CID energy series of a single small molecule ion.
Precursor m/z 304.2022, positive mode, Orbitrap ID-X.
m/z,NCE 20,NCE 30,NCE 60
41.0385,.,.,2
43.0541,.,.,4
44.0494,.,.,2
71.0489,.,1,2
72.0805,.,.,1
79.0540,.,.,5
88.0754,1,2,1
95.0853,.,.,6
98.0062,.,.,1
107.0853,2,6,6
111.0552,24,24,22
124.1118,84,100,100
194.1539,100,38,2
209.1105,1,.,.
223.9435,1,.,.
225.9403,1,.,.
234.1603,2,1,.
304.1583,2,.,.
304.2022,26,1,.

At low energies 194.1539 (C12H20NO+) dominates the spectrum; 124.1118 (C8H14N+) does so at high energies.
Adduct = [M+H]+
Formula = C17H25N3O2
Smiles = Cc1cnc(OCC23CCCC2CN(C(=O)C(C)C)C3)nc1
Name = 1-(3a-{[(5-methylpyrimidin-2-yl)oxy]methyl}-octahydrocyclopenta[c]pyrrol-2-yl)-2-methylpropan-1-one
